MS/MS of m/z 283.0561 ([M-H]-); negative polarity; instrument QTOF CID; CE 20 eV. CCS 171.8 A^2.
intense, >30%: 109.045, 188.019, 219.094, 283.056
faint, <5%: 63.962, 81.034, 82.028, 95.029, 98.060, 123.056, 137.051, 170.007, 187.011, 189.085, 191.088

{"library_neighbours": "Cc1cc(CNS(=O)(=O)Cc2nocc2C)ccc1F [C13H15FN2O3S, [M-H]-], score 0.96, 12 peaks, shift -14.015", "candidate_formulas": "C12H13FN2O3S (+1.0 ppm), C13H6F2N6 (+4.1 ppm), C7H13F5N2O2S (+5.6 ppm); 47 CHNOPSFCl formulas within 10 ppm", "formula": "C12H13FN2O3S", "smiles": "c1ccc(F)cc1CNS(=O)(=O)Cc1nocc1C"}
